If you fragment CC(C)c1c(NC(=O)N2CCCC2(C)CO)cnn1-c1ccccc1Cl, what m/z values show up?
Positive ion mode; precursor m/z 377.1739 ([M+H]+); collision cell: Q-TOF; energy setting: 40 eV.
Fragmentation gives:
strong (>30%): 262.0743 [C13H13ClN3O+]
medium (5-30%): 116.1077 [C6H14NO+] 220.0278 [C10H7ClN3O+]
weak (<5%): 99.0808 [C6H11O+] 169.0767 [C11H9N2+] 184.0989 [C12H12N2+] 219.0686 [C12H12ClN2+] 227.1056
